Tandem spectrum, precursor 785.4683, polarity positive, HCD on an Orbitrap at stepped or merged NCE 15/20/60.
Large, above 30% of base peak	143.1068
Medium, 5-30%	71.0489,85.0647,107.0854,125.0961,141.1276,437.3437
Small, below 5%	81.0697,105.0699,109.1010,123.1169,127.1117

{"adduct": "[M+H]+", "neutral_mass": "784.4609", "precursor_ion": "C41H69O14+", "fragments": "437.3437 C30H45O2+; 143.1068 C8H15O2+; 141.1276 C9H17O+; 125.0961 C8H13O+; 107.0854 C8H11+; 85.0647 C5H9O+; 81.0697 C6H9+; 71.0489 C4H7O+", "formula": "C41H68O14", "rdbe": "8", "class": "Lipids and lipid-like molecules > Steroids and steroid derivatives > Steroidal glycosides", "groups": "alcohol; glycoside; steroid-type tetracycle", "smiles": "O1C(C(C)(C)O)CCC1(C)C1C(O)CC2(C)C3CC(O)C4C(C)(C)C(OC5OCC(O)C(O)C5OC5OC(CO)C(O)C(O)C5O)CCC45CC35CCC12C", "name": "Astragaloside III", "main_genus": "Astragalus"}
